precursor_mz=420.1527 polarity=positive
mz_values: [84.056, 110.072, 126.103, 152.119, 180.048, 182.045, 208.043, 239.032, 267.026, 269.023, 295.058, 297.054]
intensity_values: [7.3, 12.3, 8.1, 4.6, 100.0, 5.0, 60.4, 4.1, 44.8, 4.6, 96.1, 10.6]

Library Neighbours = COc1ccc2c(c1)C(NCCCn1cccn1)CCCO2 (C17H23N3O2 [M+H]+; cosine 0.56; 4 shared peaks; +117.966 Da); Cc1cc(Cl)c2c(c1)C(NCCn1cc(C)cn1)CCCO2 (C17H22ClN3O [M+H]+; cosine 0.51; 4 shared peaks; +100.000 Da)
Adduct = [M+H]+
Candidate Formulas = C19H25N5O2S2 (+1.1 ppm), C17H24F6NO2P (+1.3 ppm), C16H24ClF2N7S (-3.9 ppm); 162 CHNOPSFCl formulas within 10 ppm
Formula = C19H25N5O2S2
Fragments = 295.058 C13H15N2O2S2+; 152.119 C8H14N3+; 126.103 C6H12N3+; 110.072 C5H8N3+; 84.056 C3H6N3+
Groups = amide; thioether; thiophene; pyrazole; pyrimidine
Smiles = CCn1c(SC(C)C(=O)Nc2ccnn2C(C)C)nc2sc(C)c(C)c2c1=O
Instrument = Bruker timsTOF Pro 2
Collision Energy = 40 eV
Ccs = 197.3
